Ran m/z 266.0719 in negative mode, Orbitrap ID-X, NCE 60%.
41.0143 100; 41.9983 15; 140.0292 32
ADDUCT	[M-H]-
NEUTRAL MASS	267.0790
CANDIDATE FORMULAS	C10H13N5O2S (+0.7 ppm), C18H9N3 (-1.8 ppm), C8H15FN3O4P (+2.8 ppm), C7H11F2N5O4 (+4.7 ppm); 10 CHNOPSFCl formulas within 5 ppm
FORMULA	C10H13N5O2S
DIAGNOSTIC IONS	41.9983 = cyanate
GROUPS	lactam, urea
SMILES	O=C(Nc1nc(C2CC2)ns1)NC1CCNC1=O
